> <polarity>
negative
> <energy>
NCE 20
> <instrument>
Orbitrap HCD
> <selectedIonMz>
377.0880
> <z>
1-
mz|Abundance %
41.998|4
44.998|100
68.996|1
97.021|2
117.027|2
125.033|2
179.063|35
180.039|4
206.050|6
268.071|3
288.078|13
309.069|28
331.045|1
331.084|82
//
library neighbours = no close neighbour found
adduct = [M+HCOO]-
neutral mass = 332.0896
candidate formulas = C13H12F4N4O2 (+0.5 ppm), C16H14F2N4S (-2.8 ppm), C9H19F2N4O3PS (+4.3 ppm), C14H8N10O (+4.6 ppm); 43 CHNOPSFCl formulas within 5 ppm
formula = C13H12F4N4O2
fragments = 331.084 C13H11F4N4O2-; 180.039 C5H5F3N3O-; 41.998 CNO-
diagnostic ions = 41.998 = cyanate
rdbe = 8
groups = amide; benzene ring; trifluoromethyl; aryl fluoride
smiles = c1(=O)n(CC(=O)NCc2ccc(F)cc2)nc(C(F)(F)F)n1C
